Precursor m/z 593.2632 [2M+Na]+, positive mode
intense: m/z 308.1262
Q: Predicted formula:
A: C17H19NO3
Q: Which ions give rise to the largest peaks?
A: 308.1262 C17H19NNaO3+
Q: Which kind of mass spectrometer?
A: Bruker timsTOF Pro 2
Q: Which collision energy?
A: stepped 20/40/60 eV
Q: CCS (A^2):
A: 259.2
